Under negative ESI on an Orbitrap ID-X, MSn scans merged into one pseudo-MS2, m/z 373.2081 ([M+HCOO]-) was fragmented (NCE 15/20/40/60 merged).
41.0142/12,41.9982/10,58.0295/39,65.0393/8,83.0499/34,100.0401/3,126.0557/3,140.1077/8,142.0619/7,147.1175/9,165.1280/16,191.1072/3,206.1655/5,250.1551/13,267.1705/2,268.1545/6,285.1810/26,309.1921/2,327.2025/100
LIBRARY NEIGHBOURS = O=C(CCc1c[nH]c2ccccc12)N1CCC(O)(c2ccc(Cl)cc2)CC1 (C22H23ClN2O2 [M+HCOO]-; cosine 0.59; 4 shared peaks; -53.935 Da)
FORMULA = C15H28N4O4
DIAGNOSTIC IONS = 41.9982 = cyanate
CLASS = Amino acids, peptides, and analogues
NAME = Peramivir
SMILES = CCC(CC)C(NC(C)=O)C1C(N=C(N)N)CC(C(=O)O)C1O
